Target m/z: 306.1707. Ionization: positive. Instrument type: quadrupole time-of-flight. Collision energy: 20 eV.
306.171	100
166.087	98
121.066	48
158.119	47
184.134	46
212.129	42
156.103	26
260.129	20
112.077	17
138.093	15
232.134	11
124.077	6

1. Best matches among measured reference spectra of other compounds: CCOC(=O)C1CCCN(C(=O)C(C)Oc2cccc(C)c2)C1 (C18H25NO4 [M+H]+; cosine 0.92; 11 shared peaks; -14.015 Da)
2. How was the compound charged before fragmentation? [M+H]+
3. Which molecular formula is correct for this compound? C17H23NO4
4. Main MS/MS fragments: 166.087 C9H12NO2+; 158.119 C8H16NO2+; 121.066 C8H9O+
5. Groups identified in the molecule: ester, amide, benzene ring, piperidine
6. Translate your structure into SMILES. CCOC(=O)C1CCCN(C(=O)C(C)Oc2ccccc2)C1
